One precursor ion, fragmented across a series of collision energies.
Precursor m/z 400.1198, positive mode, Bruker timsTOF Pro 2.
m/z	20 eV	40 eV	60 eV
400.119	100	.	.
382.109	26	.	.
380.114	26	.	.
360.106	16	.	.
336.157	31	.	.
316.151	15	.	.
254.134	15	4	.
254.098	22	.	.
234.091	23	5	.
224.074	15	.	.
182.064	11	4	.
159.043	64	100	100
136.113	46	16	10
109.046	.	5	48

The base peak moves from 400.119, C19H21F3NO3S+, at the lowest energy to 159.043, C8H6F3+, at the highest.
Adduct: [M+H]+
Fragments: 382.109 C19H19F3NO2S+, 380.114 C19H20F2NO3S+, 360.106 C19H19FNO3S+, 224.074 C11H14NO2S+, 159.043 C8H6F3+
Formula: C19H20F3NO3S
Smiles: CC(C)c1cccc(NC(=O)CS(=O)(=O)Cc2ccccc2C(F)(F)F)c1
Name: N-[3-(propan-2-yl)phenyl]-2-{[2-(trifluoromethyl)phenyl]methanesulfonyl}acetamide
